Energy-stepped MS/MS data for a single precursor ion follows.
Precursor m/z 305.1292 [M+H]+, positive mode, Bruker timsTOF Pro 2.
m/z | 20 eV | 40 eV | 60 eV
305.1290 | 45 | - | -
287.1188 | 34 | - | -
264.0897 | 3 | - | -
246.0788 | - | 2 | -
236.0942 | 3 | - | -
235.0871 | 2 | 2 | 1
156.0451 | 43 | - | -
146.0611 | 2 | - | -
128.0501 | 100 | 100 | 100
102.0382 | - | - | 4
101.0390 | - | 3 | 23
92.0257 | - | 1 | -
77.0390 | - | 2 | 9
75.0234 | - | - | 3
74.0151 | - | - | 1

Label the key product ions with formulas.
287.1188 C19H15N2O+; 156.0451 C10H6NO+; 128.0501 C9H6N+
Elemental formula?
C19H16N2O2
Putative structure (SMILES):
c1(C(=O)Nc2cccc(OCC=C)c2)nccc2ccccc12
